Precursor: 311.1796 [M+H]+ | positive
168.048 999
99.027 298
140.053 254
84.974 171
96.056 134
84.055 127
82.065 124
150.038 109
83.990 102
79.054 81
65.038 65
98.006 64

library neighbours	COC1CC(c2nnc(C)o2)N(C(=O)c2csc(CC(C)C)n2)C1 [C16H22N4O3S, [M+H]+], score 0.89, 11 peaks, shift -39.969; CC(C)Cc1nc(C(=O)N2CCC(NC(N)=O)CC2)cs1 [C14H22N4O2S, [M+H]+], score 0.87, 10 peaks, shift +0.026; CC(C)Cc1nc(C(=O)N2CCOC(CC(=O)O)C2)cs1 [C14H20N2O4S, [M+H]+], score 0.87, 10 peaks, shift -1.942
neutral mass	310.1715
candidate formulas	C9H26N8S2 (+0.4 ppm), C16H26N2O2S (+2.7 ppm), C21H23FO (-3.1 ppm), C13H24F2N2O4 (+6.2 ppm), C9H23FN8OS (+7.6 ppm); 25 CHNOPSFCl formulas within 10 ppm
formula	C16H26N2O2S
name	6,6-dimethyl-1-[2-(2-methylpropyl)-1,3-thiazole-4-carbonyl]azepan-4-ol
smiles	CC(C)Cc1nc(C(=O)N2CCC(O)CC(C)(C)C2)cs1
instrument	Bruker timsTOF Pro 2
collision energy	60 eV
ccs	175.2
